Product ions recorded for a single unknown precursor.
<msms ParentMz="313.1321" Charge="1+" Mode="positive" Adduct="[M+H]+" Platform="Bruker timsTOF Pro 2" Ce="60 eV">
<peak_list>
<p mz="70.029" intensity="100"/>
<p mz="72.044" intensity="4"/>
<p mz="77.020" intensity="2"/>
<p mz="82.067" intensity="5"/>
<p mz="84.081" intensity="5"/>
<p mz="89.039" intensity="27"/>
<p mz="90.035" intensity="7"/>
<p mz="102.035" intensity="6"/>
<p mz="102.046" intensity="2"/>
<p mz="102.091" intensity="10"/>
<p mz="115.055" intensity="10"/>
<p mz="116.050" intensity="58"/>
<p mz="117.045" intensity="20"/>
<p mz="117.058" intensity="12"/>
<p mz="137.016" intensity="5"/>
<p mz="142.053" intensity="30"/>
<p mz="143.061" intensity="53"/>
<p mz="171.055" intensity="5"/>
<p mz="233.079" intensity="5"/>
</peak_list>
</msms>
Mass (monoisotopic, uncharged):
312.1241
Calculated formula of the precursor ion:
C15H22ClN2O3+
Determine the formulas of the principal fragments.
143.061 C9H7N2+; 116.050 C8H6N+; 70.029 C3H4NO+
Formula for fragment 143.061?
C9H7N2+
Neutral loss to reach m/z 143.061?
C6H15ClO3
Elemental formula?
C15H21ClN2O3
Unsaturation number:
6
Can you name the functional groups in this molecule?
methoxy, urea, benzene ring, morpholine, aryl chloride
Structure, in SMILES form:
O=C(NCC(OC)c1ccc(Cl)cc1)N1CCOC(C)C1
Molecule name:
N-[2-(4-chlorophenyl)-2-methoxyethyl]-2-methylmorpholine-4-carboxamide
